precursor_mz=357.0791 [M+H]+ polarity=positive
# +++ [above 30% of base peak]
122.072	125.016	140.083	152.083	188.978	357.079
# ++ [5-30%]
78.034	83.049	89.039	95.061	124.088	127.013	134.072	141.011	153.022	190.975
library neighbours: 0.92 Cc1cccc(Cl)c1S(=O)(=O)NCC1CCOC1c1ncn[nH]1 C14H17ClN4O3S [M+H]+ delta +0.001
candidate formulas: C14H17ClN4O3S (+2.3 ppm), C19H14ClFN2O2 (-2.7 ppm), C10H13FN10S2 (-9.0 ppm); 144 CHNOPSFCl formulas within 10 ppm
formula: C14H17ClN4O3S
smiles: Cc1ccc(S(=O)(=O)NCC2CCOC2c2ncn[nH]2)c(Cl)c1
name: 2-chloro-4-methyl-N-{[(2S,3S)-2-(1H-1,2,4-triazol-5-yl)oxolan-3-yl]methyl}benzene-1-sulfonamide
instrument: Bruker timsTOF Pro 2
collision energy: 20/40/60 eV combined
ccs: 176.8
